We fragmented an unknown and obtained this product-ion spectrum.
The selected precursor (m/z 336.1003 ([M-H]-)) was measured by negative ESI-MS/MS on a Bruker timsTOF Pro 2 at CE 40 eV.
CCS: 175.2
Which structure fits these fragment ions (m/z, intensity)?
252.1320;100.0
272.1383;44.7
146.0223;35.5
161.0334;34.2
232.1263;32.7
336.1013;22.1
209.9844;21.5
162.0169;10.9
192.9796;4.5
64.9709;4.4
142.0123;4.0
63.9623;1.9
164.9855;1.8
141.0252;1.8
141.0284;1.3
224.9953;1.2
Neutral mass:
337.1072
Peak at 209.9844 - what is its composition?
C6H3F3NO2S-
Lost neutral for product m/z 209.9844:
C7H14N2
What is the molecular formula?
C13H18F3N3O2S
How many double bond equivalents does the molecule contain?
5
Deduced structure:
c1(S(=O)(=O)NCC2CCCN(C)C2)ccc(C(F)(F)F)nc1
